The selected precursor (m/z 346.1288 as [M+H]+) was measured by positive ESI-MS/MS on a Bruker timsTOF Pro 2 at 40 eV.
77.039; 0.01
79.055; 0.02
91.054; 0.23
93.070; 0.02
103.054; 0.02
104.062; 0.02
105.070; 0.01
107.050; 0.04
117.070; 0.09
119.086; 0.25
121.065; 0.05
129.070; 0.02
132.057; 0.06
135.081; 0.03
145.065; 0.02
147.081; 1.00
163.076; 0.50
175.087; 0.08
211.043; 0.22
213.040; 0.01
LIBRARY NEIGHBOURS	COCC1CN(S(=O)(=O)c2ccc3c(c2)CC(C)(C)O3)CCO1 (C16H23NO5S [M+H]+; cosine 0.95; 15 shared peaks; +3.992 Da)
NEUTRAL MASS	345.1210
CANDIDATE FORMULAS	C16H21F2NO3S (+1.5 ppm), C15H20FNO7 (-2.5 ppm), C11H19F4N5OS (-9.0 ppm); 67 CHNOPSFCl formulas within 10 ppm
FORMULA	C16H21F2NO3S
PRECURSOR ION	C16H22F2NO3S+
SMILES	CC1(C)Cc2cc(S(=O)(=O)NC3CCCC(F)(F)C3)ccc2O1
